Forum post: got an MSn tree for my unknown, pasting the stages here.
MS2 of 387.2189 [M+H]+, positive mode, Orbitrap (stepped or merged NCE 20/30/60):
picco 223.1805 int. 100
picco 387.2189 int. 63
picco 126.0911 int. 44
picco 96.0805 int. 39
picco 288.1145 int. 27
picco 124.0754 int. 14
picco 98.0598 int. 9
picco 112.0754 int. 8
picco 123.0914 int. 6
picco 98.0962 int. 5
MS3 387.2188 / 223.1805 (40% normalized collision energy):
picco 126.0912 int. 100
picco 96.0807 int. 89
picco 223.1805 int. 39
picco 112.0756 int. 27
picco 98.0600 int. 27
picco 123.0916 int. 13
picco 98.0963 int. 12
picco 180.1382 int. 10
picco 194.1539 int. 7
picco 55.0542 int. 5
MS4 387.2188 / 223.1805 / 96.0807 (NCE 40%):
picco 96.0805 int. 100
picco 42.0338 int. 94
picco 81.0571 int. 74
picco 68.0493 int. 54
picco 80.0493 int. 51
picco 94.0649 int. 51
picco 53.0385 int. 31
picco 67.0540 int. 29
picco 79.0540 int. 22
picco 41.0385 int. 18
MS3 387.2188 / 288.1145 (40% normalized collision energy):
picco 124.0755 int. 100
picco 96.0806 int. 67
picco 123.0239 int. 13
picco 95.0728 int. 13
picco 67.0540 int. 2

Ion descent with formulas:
C21H28FN4O2+, minus C8H5FN2O gives C13H23N2O+, minus C7H13NO gives C6H10N+
C21H28FN4O2+, minus C6H13N gives C15H15FN3O2+
FORMULA	C21H27FN4O2
SMILES	O=C(NC1CCCCC1)C1CCN(Cc2noc(-c3ccc(F)cc3)n2)CC1
